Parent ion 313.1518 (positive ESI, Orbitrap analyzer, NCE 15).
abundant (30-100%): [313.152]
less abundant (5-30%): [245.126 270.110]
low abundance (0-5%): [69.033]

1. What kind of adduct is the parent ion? [M+H]+
2. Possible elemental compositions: C16H19F3N2O (-1.4 ppm), C19H18F2N2 (+2.3 ppm), C11H25FN4OS2 (-2.7 ppm), C11H22F2N4O2S (+4.4 ppm); 17 CHNOPSFCl formulas within 5 ppm
3. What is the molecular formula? C16H19F3N2O
4. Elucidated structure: C1CN(C(=O)C2CC2)CCN1Cc1ccc(C(F)(F)F)cc1
5. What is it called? 1-cyclopropanecarbonyl-4-{[4-(trifluoromethyl)phenyl]methyl}piperazine
